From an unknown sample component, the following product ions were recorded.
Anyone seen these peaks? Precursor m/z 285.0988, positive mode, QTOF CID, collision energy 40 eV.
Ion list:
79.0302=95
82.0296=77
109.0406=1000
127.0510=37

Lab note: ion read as [M+H]+, so M = 285.0988 - 1.0073 = 284.0915 Da.
Within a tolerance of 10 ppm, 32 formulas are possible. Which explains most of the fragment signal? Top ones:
C11H13FN4O4 -2.0 ppm, 100%
C14H12N4O3 +2.1 ppm, 100%
C12H17N2O4P -3.8 ppm, 100%
C13H17ClN2O3 -4.4 ppm, 100%
Equal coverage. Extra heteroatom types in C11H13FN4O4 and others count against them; C14H12N4O3 stands (+2.1 ppm, RDBE 11).
Reading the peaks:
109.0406 C5H5N2O+, loss of C9H8N2O2
79.0302 C4H3N2+, loss of C10H10N2O3
Conclusion: 2-methoxy-6-[3-(2-methoxyphenyl)-1,2,4-oxadiazol-5-yl]pyrazine, C14H12N4O3, COc1cncc(-c2nc(-c3ccccc3OC)no2)n1.
